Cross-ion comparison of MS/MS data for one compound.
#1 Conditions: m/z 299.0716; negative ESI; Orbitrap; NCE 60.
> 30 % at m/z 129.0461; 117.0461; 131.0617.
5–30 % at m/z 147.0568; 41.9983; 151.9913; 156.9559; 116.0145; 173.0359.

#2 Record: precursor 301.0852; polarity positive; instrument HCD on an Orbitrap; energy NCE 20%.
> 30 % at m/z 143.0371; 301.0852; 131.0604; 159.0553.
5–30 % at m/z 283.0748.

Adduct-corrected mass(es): 300.0789 from 299.0716 as [M-H]-; 300.0779 from 301.0852 as [M+H]+.
1. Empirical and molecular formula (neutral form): C15H13ClN4O
2. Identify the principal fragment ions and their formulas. from the [M-H]- precursor, 147.0568 C8H7N2O-, 131.0617 C8H7N2-, 129.0461 C8H5N2-, 117.0461 C7H5N2-, 41.9983 CNO-
3. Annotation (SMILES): O=C(Cc1c[nH]c2ncccc12)NCc1cc(Cl)ccn1
